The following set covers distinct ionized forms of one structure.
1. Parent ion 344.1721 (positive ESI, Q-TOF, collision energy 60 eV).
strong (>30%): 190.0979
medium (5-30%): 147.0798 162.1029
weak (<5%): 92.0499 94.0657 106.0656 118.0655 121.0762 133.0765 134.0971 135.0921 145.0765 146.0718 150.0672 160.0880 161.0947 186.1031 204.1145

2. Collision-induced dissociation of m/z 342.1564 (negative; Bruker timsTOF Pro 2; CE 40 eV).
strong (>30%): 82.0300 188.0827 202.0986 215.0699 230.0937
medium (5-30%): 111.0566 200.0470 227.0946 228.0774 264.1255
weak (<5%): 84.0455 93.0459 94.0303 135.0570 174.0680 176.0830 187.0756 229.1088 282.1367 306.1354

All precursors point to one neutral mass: 343.1648 from 344.1721 as [M+H]+; 343.1637 from 342.1564 as [M-H]-.
Molecular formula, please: C17H21N5O3
Which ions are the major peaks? from the [M+H]+ precursor, 204.1145 C11H14N3O+; 190.0979 C10H12N3O+; 162.1029 C9H12N3+; 121.0762 C7H9N2+
Which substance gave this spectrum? N-[(5-methyl-1,2-oxazol-3-yl)methyl]-3-{1,3,4-trimethyl-6-oxo-1H,6H,7H-pyrazolo[3,4-b]pyridin-5-yl}propanamide
Tentative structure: c1c(CNC(=O)CCc2c(C)c3c(C)nn(C)c3[nH]c2=O)noc1C
